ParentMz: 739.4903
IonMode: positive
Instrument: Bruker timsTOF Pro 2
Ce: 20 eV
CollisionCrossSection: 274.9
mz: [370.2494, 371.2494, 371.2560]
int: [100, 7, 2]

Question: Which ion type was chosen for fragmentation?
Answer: [2M+H]+
Question: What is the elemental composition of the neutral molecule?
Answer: C22H31N3O2
